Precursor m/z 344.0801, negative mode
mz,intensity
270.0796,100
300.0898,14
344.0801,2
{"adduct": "[M-H]-", "formula": "C14H19NO7S", "fragments": "300.0898 C13H18NO5S-, 270.0796 C12H16NO4S-", "smiles": "C(=O)(O)c1cc(S(=O)(=O)NC2CCCOC2)cc(OC)c1OC", "instrument": "Orbitrap ID-X", "collision_energy": "15% (normalized)"}
